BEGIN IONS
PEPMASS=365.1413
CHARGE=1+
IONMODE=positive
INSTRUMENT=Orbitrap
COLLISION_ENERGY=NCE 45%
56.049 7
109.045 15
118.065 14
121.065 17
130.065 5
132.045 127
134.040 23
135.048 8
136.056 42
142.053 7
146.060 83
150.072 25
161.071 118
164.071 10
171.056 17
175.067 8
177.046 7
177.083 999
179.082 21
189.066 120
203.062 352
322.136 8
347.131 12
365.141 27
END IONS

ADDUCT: [M+H]+
FORMULA: C20H17FN4O2
SMILES: Cn1nc(-c2ccc(F)cc2)cc1C(=O)Nc1ccc2c(c1)C(=O)NCC2
